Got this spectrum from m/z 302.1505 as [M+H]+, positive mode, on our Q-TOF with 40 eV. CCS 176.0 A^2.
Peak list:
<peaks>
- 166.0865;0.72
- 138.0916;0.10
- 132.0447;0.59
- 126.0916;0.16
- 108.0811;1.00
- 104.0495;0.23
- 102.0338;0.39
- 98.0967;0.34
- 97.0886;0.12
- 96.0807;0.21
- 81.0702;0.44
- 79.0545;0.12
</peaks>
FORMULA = C16H19N3O3
SMILES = c1cc(C#N)ccc1OCC(=O)N1CC(C(N)=O)CCC1C
NAME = 1-[2-(4-cyanophenoxy)acetyl]-6-methylpiperidine-3-carboxamide
